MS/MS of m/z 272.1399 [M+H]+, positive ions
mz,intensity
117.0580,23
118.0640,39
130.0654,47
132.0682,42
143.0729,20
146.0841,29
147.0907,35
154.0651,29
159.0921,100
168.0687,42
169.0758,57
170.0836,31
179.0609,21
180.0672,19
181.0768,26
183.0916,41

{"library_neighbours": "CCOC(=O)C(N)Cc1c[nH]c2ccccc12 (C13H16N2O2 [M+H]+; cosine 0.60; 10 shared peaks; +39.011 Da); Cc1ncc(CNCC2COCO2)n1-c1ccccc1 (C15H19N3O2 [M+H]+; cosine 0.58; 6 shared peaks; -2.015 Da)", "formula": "C15H17N3O2", "smiles": "CC(=O)N1CC(C(=O)Nc2ccc3[nH]c(C)cc3c2)C1", "name": "1-acetyl-N-(2-methyl-1H-indol-5-yl)azetidine-3-carboxamide", "instrument": "Bruker timsTOF Pro 2", "collision_energy": "60 eV", "ccs": "162.1"}
